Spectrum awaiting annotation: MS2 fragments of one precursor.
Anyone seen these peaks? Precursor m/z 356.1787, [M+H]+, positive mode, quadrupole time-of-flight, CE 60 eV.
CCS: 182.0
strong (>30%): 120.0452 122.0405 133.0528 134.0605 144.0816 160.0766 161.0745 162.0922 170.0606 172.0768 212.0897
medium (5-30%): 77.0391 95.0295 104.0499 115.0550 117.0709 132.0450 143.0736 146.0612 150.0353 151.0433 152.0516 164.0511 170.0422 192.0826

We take [M+H]+, so the intact neutral weighs 356.1787 - 1.0073 = 355.1714 Da.
Mass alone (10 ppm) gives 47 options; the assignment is C17H23F2N3O3, error +1.9 ppm, RDBE 7.
Identify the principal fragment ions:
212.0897 C11H12F2NO+, loss of C6H12N2O2
170.0606 C11H8NO+, loss of C6H16F2N2O2
134.0605 C8H8NO+, loss of C9H16F2N2O2
122.0405 C7H5FN+, loss of C10H19FN2O3
95.0295 C6H4F+, loss of C11H20FN3O3
Structural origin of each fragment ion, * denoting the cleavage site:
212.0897 *C1CCN(c2ccccc2OC(F)F)C1
Answer: C17H23F2N3O3, O=C(NC1CCOCC1)NC1CCN(c2ccccc2OC(F)F)C1
